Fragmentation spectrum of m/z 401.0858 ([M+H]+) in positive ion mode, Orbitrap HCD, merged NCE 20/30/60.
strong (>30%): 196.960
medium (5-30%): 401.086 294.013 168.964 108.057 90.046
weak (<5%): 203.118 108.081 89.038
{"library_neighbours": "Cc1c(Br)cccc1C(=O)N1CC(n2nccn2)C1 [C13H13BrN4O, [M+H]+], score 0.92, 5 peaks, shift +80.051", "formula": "C20H21BrN2O2", "smiles": "Cc1ccc(Br)c(C(=O)N2CCC(C(=O)N(C)c3ccccc3)C2)c1"}
